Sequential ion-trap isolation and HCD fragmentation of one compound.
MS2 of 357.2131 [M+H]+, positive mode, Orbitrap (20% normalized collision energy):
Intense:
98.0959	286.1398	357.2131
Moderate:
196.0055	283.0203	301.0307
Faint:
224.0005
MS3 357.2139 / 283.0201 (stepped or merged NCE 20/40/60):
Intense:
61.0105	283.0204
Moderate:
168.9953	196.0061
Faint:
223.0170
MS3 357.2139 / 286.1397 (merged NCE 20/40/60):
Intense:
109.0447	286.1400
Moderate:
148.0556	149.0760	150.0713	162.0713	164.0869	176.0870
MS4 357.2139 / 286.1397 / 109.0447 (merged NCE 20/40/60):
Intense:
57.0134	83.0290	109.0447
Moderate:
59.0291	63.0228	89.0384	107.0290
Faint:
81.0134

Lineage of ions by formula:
C22H27F2N2+, minus C4H9N gives C18H18F2N+, minus C11H12FN gives C7H6F+
Formula: C22H26F2N2
Smiles: Fc1ccc(C2CCCN(CCN3CCCC3)c3cc(F)ccc32)cc1
